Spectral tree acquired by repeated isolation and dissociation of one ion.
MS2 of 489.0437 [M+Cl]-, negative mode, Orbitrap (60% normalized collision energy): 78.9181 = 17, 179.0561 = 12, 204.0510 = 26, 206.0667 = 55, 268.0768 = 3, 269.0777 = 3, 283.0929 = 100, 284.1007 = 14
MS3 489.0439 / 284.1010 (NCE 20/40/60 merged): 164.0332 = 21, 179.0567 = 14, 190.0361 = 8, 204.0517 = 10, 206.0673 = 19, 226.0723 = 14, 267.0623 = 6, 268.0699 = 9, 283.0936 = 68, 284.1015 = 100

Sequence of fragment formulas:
C20H19BrClN6O2-, minus C7H7BrCl gives C13H12N6O2-
1. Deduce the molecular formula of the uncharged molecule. C20H19BrN6O2
2. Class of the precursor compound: Organoheterocyclic compounds > Imidazopyrimidines > Purines and purine derivatives
3. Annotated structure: Cn1c(=O)c2c(nc(NCc3cccnc3)n2Cc2cccc(Br)c2)n(C)c1=O
4. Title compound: 7-[(3-bromophenyl)methyl]-1,3-dimethyl-8-(3-pyridinylmethylamino)purine-2,6-dione
